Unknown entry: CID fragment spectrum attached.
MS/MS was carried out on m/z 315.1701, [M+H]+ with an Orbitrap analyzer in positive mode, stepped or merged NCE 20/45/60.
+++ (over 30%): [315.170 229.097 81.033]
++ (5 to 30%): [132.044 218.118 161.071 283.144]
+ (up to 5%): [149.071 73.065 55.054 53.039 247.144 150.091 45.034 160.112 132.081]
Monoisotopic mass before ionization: 314.1630. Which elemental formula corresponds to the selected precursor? C18H23N2O3+. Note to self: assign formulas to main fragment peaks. 283.144 C17H19N2O2+, 229.097 C13H13N2O2+, 218.118 C13H16NO2+, 161.071 C9H9N2O+, 149.071 C8H9N2O+, 132.044 C8H6NO+, 81.033 C5H5O+, 73.065 C4H9O+. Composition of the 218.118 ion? C13H16NO2+. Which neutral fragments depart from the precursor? CH4O (methanol) to 283.144. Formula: C18H22N2O3. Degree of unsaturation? 9. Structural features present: amide; methoxy; aniline nitrogen; benzene ring; piperidine; furan. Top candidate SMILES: c1ccc(CNC(=O)c2ccc(N3CCC(OC)CC3)cc2)o1.
